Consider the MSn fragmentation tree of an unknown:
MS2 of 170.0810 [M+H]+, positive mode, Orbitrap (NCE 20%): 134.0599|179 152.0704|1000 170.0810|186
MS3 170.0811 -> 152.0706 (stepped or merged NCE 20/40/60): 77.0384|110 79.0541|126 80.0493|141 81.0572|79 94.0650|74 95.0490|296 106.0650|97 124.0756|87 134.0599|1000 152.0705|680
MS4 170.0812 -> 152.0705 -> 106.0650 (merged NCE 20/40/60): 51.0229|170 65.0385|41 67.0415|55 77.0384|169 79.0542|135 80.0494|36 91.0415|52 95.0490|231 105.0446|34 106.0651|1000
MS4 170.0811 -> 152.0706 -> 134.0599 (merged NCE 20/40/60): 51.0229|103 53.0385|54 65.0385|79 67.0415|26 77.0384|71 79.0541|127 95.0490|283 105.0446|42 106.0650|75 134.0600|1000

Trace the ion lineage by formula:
C8H12NO3+ -(H2O)-> C8H10NO2+ -(CH2O2)-> C7H8N+
C8H12NO3+ -(H2O)-> C8H10NO2+ -(H2O)-> C8H8NO+
Formula: C8H11NO3
Smiles: c1(CO)c(CO)cnc(C)c1O
Name: pyridoxine
Reported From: Homo sapiens, Escherichia coli
